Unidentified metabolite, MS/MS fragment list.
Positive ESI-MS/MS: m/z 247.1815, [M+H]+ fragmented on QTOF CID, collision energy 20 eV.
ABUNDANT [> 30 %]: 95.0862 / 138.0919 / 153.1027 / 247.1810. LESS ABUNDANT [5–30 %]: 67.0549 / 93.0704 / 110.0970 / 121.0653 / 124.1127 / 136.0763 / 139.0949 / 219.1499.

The [M+H]+ assignment implies a neutral mass of 247.1815 - 1.0073 = 246.1742 Da.
At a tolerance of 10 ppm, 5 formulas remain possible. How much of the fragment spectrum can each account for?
C12H23FN2O2 -0.5 ppm, 31%
C13H27O2P -2.6 ppm, 22%
C15H22N2O +4.1 ppm, 98%
C12H26N2OS -9.6 ppm, 31%
Formula C15H22N2O matches the most product ion signal (+4.1 ppm, 6 rings plus double bonds).
Main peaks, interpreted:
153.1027 C8H13N2O+, loss of C7H10
138.0919 C8H12NO+, loss of C7H11N
124.1127 C8H14N+, loss of C7H9NO
110.0970 C7H12N+, loss of C8H11NO
95.0862 C7H11+, loss of C8H12N2O
93.0704 C7H9+, loss of C8H14N2O
67.0549 C5H7+, loss of C10H16N2O
Substructures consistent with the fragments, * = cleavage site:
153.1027 *NCc1noc2c1CCCC2
138.0919 *Cc1noc2c1CCCC2
124.1127 *CNC(C)C1CC12CC2
110.0970 *NC(C)C1CC12CC2
Identified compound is (1-{spiro[2.2]pentan-1-yl}ethyl)[(4,5,6,7-tetrahydro-1,2-benzoxazol-3-yl)methyl]amine; C15H22N2O; CC(NCc1noc2c1CCCC2)C1CC12CC2
